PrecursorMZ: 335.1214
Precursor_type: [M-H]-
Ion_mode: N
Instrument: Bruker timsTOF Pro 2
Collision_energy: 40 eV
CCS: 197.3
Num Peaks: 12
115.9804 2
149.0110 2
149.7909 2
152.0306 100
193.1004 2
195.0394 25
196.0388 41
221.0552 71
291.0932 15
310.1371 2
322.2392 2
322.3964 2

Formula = C17H18F2N2O3
Smiles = O=C(NC1CC(O)C12CCOCC2)c1cc2c(F)c(F)ccc2[nH]1
